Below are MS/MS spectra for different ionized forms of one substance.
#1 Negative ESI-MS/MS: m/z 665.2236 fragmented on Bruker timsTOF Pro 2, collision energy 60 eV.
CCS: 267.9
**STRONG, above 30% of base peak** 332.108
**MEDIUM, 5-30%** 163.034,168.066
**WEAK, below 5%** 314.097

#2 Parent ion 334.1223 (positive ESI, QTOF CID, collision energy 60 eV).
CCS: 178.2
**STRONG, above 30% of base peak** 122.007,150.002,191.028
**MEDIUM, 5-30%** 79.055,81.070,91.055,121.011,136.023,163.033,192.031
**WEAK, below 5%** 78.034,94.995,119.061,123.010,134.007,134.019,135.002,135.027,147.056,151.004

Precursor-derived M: 333.1154 from 665.2236 as [2M-H]-, 333.1150 from 334.1223 as [M+H]+.
{"formula": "C16H19N3O3S", "fragments": "from the [M+H]+ precursor, 191.028 C9H7N2OS+, 163.033 C8H7N2S+, 91.055 C7H7+, 81.070 C6H9+, 79.055 C6H7+", "smiles": "Cn1cc(C(=O)NC2CCC(C(=O)O)CC2)c(-c2cccs2)n1"}
